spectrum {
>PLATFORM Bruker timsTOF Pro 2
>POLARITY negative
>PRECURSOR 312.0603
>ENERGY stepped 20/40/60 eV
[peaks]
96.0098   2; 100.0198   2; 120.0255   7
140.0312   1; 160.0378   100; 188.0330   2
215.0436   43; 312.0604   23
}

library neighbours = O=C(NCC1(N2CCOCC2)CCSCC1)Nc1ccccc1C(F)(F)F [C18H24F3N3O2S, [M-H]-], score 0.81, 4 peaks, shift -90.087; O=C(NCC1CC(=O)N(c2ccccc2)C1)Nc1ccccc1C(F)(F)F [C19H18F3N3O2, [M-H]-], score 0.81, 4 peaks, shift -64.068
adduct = [M-H]-
formula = C13H10F3N3O3
fragments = 160.0378 C7H5F3N-, 120.0255 C7H3FN-
smiles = O=C(Cn1[nH]c(=O)ccc1=O)Nc1cccc(C(F)(F)F)c1
